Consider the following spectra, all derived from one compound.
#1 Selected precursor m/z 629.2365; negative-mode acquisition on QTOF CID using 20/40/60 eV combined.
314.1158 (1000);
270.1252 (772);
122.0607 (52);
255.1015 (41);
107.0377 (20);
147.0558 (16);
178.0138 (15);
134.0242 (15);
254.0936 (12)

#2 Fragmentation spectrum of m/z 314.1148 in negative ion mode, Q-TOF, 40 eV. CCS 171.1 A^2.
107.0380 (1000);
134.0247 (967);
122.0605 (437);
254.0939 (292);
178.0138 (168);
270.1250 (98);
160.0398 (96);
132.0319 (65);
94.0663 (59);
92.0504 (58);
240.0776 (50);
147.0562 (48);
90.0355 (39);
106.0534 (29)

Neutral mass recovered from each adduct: 315.1219 from 629.2365 as [2M-H]-; 315.1221 from 314.1148 as [M-H]-.
1. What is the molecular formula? C16H17N3O4
2. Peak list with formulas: from the [2M-H]- precursor, 314.1158 C16H16N3O4-; 270.1252 C15H16N3O2-; 122.0607 C7H8NO-
3. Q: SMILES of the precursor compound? COc1cc(NC(=O)C2CC2c2cnn(C)c2)ccc1C(=O)O
4. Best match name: 2-methoxy-4-[2-(1-methyl-1H-pyrazol-4-yl)cyclopropaneamido]benzoic acid
